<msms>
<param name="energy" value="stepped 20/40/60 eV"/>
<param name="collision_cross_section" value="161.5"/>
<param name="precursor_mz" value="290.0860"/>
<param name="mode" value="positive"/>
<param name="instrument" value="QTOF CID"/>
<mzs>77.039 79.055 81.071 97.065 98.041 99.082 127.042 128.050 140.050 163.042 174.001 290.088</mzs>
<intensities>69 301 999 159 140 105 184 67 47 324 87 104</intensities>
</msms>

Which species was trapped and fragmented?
[M+H]+
Write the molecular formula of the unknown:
C12H16FNO4S
2D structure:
O=S(=O)(CC1CCCCO1)Nc1cc(O)cc(F)c1
